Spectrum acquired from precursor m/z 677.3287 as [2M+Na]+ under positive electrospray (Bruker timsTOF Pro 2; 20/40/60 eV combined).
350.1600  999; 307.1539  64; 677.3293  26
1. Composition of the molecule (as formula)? C17H21N5O2
2. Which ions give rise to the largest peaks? 307.1539 C16H20N4NaO+
3. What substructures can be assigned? amide; urea; benzene ring; pyrrolidine; pyrazole
4. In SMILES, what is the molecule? n1[nH]c(-c2ccccc2)cc1CN(C)C(=O)C1CCCN1C(N)=O
